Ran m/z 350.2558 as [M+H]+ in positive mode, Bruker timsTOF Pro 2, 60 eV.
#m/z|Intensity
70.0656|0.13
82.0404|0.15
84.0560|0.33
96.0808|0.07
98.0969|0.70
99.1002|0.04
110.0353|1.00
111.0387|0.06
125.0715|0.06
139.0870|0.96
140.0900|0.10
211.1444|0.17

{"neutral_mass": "349.2478", "formula": "C18H31N5O2", "rdbe": "6", "smiles": "CC(C)(C)n1nccc1NC(=O)NC1CCN(CC2CCOC2)CC1"}
